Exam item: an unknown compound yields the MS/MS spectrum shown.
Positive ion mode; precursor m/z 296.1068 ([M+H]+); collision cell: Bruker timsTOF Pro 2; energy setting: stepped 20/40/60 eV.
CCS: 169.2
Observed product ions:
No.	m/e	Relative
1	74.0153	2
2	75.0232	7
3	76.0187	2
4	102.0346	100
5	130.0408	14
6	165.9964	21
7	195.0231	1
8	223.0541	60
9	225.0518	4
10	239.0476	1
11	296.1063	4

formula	C13H17N3O3S
smiles	CCNC(=O)CN(CC)S(=O)(=O)c1cccc(C#N)c1
name	N-ethyl-2-(N-ethyl-3-cyanobenzenesulfonamido)acetamide
